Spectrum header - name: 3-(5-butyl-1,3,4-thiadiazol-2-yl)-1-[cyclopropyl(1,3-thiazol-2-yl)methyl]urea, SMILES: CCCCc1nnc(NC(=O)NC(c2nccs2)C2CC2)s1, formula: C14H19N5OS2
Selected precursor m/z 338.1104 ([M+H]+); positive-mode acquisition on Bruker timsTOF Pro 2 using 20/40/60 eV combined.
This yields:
peak 138.0376 / 100 C7H8NS+, peak 184.0545 / 54 C7H10N3OS+, peak 123.0145 / 22 C6H5NS+, peak 136.0223 / 18 C7H6NS+, peak 155.0640 / 9 C7H11N2S+, peak 158.0752 / 7 C6H12N3S+
peak 69.0081 / 6, peak 84.0807 / 6
